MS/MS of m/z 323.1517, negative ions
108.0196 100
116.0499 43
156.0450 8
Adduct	[M-H]-
Formula	C18H20N4O2
Fragments	156.0450 C10H6NO-
Groups	amide, benzene ring, indole, pyrazole
Smiles	O=C(Cn1ccc2ccccc21)Nc1cnn(C2CCOCC2)c1
Instrument	Orbitrap ID-X
Collision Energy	NCE 60%
